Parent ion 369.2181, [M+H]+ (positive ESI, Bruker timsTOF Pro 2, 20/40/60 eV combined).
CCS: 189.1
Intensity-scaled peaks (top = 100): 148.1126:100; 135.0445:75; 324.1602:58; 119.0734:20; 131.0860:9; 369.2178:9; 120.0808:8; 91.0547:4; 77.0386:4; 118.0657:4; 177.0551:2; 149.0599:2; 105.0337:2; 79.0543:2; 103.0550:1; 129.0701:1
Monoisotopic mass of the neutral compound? 368.2100
Dominant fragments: 324.1602 C20H22NO3+; 148.1126 C10H14N+; 135.0445 C8H7O2+; 131.0860 C10H11+; 119.0734 C8H9N+
Any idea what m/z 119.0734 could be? C8H9N+
Neutral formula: C22H28N2O3
Substructure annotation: amide; tertiary amine; benzene ring
SMILES: CCc1ccc(C(CNC(=O)CCc2ccc3c(c2)OCO3)N(C)C)cc1
